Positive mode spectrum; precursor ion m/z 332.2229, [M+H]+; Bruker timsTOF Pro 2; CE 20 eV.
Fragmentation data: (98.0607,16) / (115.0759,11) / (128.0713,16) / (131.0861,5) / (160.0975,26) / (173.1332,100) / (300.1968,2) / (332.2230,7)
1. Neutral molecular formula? C20H29NO3
2. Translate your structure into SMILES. COC1(C(=O)NC2CCCc3ccc(C(C)C)cc32)CCOCC1
